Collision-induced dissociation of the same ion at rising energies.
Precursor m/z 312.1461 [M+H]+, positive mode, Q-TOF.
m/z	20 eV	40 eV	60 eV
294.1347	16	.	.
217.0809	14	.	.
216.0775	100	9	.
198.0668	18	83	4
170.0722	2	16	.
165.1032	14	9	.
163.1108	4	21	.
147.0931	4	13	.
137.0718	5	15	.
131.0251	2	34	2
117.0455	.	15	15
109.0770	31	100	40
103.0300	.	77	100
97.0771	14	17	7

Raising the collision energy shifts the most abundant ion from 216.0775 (C11H10N3O2+) to 103.0300 (C6H3N2+).
So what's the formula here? C16H17N5O2. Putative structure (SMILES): Cc1c(C2OCCC2NC(=O)c2ccc(C#N)cn2)cnn1C.
